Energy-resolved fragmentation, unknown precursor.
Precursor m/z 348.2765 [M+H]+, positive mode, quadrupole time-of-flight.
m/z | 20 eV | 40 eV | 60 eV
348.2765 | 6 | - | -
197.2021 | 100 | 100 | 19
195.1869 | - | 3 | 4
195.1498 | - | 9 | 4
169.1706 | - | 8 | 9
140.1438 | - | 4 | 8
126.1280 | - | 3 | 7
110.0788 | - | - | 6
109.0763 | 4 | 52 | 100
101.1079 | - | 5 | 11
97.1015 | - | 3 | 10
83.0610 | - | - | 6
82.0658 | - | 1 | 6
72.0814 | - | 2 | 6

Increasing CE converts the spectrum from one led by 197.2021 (C12H25N2+) to one led by 109.0763 (C6H9N2+).
{"formula": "C19H33N5O", "smiles": "CC(NC(=O)N1CCCN(CC2CCCCC2)CC1)c1ccn(C)n1"}
